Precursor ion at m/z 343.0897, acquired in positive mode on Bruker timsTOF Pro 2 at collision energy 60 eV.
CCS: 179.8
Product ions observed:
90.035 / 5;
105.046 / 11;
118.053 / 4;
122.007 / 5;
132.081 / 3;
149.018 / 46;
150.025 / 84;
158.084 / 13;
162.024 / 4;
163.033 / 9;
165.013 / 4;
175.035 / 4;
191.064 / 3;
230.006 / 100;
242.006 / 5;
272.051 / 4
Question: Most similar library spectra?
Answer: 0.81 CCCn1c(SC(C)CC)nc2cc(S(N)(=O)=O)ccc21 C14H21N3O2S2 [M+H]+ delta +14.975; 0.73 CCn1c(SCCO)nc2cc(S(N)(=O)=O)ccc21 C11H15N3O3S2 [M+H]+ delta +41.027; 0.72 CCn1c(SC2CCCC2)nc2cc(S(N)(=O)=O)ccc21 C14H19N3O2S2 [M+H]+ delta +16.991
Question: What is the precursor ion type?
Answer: [M+H]+
Question: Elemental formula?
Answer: C13H18N4O3S2
Question: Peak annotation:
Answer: 272.051 C10H14N3O2S2+, 242.006 C8H8N3O2S2+, 230.006 C7H8N3O2S2+, 158.084 C10H10N2+
Question: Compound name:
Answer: 3-[(1-propyl-5-sulfamoyl-1H-1,3-benzodiazol-2-yl)sulfanyl]propanamide
Question: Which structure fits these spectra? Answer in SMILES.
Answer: CCCn1c(SCCC(N)=O)nc2cc(S(N)(=O)=O)ccc21
